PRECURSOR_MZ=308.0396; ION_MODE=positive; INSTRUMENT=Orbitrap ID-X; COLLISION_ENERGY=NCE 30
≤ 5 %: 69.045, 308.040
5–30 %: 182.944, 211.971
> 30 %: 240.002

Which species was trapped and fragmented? [M+H]+
exact_mass_neutral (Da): 307.0320
Elemental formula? C13H14BrN3O
Give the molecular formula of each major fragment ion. 240.002 C10H11BrNO+; 211.971 C8H7BrNO+; 182.944 C7H4BrO+
SMILES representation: O=C(NCCCn1ccnc1)c1cccc(Br)c1
